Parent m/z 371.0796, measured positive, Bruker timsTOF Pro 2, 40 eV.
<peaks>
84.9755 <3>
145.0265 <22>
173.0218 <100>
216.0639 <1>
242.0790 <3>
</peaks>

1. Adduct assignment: [M+H]+
2. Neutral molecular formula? C15H13F3N4O2S
3. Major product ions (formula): 242.0790 C12H11F3NO+; 173.0218 C8H4F3O+; 145.0265 C7H4F3+
4. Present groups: amide; benzene ring; piperazine; trifluoromethyl
5. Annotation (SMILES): c1(C(F)(F)F)ccc(C(=O)N2CCN(C(=O)c3cnns3)CC2)cc1
